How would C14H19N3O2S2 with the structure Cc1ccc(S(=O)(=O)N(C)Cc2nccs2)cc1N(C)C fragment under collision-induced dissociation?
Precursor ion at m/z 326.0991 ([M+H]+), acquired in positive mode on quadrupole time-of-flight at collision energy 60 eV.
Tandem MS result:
m/z	Height	Annotation
77.039	29	C6H5+
91.055	44	C7H7+
94.065	17
98.006	100	C4H4NS+
118.065	64	C8H8N+
119.073	43	C8H9N+
132.081	17	C9H10N+
133.089	15	C9H11N+
134.097	19	C9H12N+
186.038	19
187.045	18
201.048	15
Ion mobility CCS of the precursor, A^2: 176.6
